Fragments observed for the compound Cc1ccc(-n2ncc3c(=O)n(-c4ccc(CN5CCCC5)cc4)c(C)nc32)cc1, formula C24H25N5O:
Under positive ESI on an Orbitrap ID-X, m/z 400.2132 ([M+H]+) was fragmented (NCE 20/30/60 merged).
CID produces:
x = 329.1395 abundance = 100 id = C20H17N4O+;
x = 223.0979 abundance = 94 id = C13H11N4+;
x = 400.2128 abundance = 74 id = C24H26N5O+;
x = 196.0869 abundance = 18;
x = 214.0976 abundance = 6;
x = 70.0649 abundance = 5 id = C4H8N+;
x = 331.1551 abundance = 4 id = C20H19N4O+
